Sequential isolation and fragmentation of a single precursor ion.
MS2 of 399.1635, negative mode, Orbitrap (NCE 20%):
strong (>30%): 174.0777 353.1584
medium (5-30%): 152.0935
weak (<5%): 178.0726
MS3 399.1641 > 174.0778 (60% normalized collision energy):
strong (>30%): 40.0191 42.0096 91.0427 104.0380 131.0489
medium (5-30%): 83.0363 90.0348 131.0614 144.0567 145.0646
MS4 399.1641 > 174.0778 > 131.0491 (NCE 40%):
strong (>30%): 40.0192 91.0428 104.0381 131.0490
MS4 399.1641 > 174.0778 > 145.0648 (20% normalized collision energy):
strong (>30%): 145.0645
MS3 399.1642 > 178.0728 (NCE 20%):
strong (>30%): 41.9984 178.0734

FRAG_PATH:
C16H19N10O3- -(C8H11N5O3)-> C8H8N5- -(CH3N2)-> C7H5N3-
C16H19N10O3- -(C8H11N5O3)-> C8H8N5- -(HN2)-> C8H7N3-
C16H19N10O3- -(C9H11N5O2)-> C7H8N5O-
ADDUCT	[M+HCOO]-
FORMULA	C15H18N10O
SMILES	Cc1nnnn1-c1cccc(NC(=O)NC2CCc3nnnn3CC2)c1
